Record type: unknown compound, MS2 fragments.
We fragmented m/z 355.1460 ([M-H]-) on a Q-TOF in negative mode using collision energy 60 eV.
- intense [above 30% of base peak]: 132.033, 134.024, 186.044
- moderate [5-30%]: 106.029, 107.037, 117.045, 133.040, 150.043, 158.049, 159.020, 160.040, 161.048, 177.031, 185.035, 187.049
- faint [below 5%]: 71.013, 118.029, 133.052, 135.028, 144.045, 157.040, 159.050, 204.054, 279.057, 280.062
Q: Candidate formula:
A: C20H21FN2O3
Q: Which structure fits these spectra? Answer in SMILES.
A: CCOc1ccc(NC(=O)C2CCC2c2ccc(F)cc2)c(C(N)=O)c1
